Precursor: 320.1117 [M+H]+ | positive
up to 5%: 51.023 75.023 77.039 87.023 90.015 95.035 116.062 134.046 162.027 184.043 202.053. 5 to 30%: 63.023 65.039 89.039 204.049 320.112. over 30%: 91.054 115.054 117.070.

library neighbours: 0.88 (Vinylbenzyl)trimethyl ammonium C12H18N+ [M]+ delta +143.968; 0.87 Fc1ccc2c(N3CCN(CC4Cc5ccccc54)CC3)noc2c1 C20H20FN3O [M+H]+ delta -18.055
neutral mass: 319.1045
formula: C15H12F3N5
fragments: 117.070 C9H9+; 115.054 C9H7+; 91.054 C7H7+
groups: benzene ring, pyrimidine, trifluoromethyl
smiles: FC(F)(F)c1cc(NCC2Cc3ccccc32)n2ncnc2n1
instrument: Orbitrap ID-X, MSn scans merged into one pseudo-MS2
collision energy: stepped or merged NCE 20/30/40/60
